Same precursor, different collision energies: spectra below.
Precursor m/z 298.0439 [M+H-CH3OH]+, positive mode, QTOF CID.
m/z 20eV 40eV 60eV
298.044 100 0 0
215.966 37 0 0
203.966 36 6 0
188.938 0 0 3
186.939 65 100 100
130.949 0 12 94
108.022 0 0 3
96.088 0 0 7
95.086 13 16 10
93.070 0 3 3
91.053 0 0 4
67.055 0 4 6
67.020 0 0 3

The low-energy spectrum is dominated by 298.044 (C13H17BrNO2+), the high-energy spectrum by 186.939 (C6H4BrO2+).
FRAGMENTS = 215.966 C7H7BrNO2+; 203.966 C6H7BrNO2+; 186.939 C6H4BrO2+; 130.949 C4H4Br+; 95.086 C7H11+
FORMULA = C14H20BrNO3
SMILES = o1c(Br)cc(C)c1C(=O)NCC1(OC)CCCCC1
